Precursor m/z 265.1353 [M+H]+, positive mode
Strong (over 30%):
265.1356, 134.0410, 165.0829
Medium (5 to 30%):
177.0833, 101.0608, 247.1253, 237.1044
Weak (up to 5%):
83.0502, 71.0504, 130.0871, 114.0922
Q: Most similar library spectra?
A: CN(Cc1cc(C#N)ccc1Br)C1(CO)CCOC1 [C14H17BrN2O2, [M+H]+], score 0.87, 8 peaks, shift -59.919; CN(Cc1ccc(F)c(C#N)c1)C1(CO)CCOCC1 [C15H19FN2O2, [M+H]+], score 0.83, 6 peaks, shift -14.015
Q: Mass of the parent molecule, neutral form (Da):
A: 264.1274
Q: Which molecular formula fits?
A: C14H17FN2O2
Q: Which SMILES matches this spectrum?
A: CN(Cc1ccc(F)c(C#N)c1)C1(CO)CCOC1
Q: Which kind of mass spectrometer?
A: Bruker timsTOF Pro 2
Q: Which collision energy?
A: 20 eV
Q: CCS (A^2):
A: 164.0
